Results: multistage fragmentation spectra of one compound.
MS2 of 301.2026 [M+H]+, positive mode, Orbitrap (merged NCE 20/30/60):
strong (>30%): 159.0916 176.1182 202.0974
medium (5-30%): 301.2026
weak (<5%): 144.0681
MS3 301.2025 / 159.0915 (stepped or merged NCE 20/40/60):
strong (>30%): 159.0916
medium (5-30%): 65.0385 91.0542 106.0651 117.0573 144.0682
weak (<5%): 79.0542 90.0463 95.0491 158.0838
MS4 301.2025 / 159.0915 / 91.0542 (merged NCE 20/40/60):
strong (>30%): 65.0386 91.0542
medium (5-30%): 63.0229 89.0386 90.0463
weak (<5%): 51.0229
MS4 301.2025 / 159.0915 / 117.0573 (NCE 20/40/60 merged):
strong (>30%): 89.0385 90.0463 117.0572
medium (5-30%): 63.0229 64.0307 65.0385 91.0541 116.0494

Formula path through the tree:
C17H25N4O+, minus C7H14N2O gives C10H11N2+, minus C2H4N gives C8H7N+
MolecularFormula: C17H24N4O
Annotation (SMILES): Cc1ccc2c(c1)nc(CNC(=O)NCC1CCCC1)n2C
